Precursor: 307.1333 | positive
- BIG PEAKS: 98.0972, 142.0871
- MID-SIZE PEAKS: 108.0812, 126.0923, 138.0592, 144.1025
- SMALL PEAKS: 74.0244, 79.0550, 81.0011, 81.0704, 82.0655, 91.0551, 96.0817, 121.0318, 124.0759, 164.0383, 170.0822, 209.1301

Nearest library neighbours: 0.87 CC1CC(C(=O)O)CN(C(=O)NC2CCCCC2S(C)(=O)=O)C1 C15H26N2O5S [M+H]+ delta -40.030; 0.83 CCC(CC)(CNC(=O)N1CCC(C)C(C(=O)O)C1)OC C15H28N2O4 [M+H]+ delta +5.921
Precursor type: [M+H]+
Neutral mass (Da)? 306.1249
Formulas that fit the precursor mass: C18H20F2S (+2.1 ppm), C8H21F2N4O4P (-2.7 ppm), C12H22N2O5S (+3.5 ppm), C15H18F4O2 (+5.7 ppm), C11H23N4O2PS (-6.2 ppm); 42 CHNOPSFCl formulas within 10 ppm
Write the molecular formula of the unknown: C12H22N2O5S
Calc. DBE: 3
Which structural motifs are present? carboxylic acid, sulfone, urea, piperidine
Annotation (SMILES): CC1CCN(C(=O)NCC(C)S(C)(=O)=O)CC1C(=O)O
Instrument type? Bruker timsTOF Pro 2
Collision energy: 40 eV
